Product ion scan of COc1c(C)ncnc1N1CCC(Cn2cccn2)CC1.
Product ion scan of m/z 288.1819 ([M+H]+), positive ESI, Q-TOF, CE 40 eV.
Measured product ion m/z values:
S (> 30 %): m/z 220.1454 [C12H18N3O+],192.1140 [C10H14N3O+],190.0985 [C10H12N3O+],176.0831 [C9H10N3O+],152.0831 [C7H10N3O+],125.0602 [C5H7N3O+]
M (5–30 %): m/z 205.1221 [C11H15N3O+],178.0980 [C9H12N3O+],177.0909 [C9H11N3O+],166.0983 [C8H12N3O+],164.0829 [C8H10N3O+],150.0679 [C7H8N3O+],149.1082 [C9H13N2+],110.0484,96.0818 [C6H10N+]
